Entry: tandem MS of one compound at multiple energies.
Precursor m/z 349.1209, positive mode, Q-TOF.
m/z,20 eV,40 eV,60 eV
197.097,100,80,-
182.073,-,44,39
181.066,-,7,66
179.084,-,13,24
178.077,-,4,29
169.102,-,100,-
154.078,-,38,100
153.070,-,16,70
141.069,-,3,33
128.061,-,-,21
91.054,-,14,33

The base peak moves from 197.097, C14H13O+, at the lowest energy to 154.078, C12H10+, at the highest.
Precursor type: [M+H]+
Main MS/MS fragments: 197.097 C14H13O+; 182.073 C13H10O+; 181.066 C13H9O+; 169.102 C13H13+; 154.078 C12H10+; 153.070 C12H9+; 91.054 C7H7+
Which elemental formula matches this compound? C17H20N2O4S
Give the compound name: 2-methanesulfonamido-N-{[2-(2-methylphenoxy)phenyl]methyl}acetamide
Inferred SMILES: Cc1ccccc1Oc1ccccc1CNC(=O)CNS(C)(=O)=O
